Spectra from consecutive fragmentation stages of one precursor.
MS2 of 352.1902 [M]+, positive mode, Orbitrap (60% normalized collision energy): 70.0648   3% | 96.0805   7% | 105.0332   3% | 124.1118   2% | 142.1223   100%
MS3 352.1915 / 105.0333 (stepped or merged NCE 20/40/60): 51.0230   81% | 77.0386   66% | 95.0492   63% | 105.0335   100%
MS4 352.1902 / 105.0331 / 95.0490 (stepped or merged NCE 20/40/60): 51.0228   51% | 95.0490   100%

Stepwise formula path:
C22H26NO3+, minus C15H21NO2 gives C7H5O+
Formula	C22H26NO3+
Class	Diphenylmethanes
Smiles	C[N+]12CCC(CC1)C(OC(=O)C(O)(c1ccccc1)c1ccccc1)C2
